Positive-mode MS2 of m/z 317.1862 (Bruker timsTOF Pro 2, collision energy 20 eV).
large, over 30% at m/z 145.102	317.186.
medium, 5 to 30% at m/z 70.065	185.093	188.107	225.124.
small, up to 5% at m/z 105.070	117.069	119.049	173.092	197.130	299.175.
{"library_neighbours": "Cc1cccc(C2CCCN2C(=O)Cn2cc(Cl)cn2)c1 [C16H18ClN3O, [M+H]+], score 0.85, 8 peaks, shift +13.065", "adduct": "[M+H]+", "formula": "C18H24N2O3", "precursor_ion": "C18H25N2O3+", "diagnostic_ions": "70.065 = pyrrolinium (proline/pyrrolidine immonium)", "smiles": "Cc1ccc(C2CCCN2C(=O)C(=O)NCC2CCOC2)cc1"}
